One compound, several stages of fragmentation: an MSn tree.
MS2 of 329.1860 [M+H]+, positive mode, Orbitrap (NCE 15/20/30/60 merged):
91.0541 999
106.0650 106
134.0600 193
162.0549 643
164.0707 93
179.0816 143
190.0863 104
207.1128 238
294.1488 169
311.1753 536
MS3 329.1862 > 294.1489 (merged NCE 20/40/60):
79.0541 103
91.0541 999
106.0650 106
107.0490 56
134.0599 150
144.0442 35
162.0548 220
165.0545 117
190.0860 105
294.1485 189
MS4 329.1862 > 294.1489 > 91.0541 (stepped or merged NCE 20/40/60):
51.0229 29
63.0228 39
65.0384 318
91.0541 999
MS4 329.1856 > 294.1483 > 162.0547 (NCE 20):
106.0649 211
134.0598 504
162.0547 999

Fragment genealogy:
C19H25N2O3+ -(H5NO)-> C19H20NO2+ -(C12H13NO2)-> C7H7+
C19H25N2O3+ -(H5NO)-> C19H20NO2+ -(C10H12)-> C9H8NO2+
Predicted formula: C19H24N2O3. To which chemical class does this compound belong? Benzene and substituted derivatives / Benzoic acids and derivatives. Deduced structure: CC(CCc1ccccc1)NCC(O)c1ccc(O)c(C(N)=O)c1. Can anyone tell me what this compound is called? labetalol.
